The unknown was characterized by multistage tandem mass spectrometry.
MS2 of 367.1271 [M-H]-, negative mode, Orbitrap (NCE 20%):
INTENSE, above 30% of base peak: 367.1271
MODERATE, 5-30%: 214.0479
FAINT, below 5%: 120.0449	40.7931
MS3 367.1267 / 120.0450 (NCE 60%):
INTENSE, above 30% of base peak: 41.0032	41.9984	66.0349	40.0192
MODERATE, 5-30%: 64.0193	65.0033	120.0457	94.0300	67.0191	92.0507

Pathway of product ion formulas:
C18H18F3N2O3-, minus C11H12F3NO2 gives C7H6NO-
{"formula": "C18H19F3N2O3", "smiles": "C(COC)n1cc(C(=O)NC(C)c2cccc(C(F)(F)F)c2)ccc1=O"}
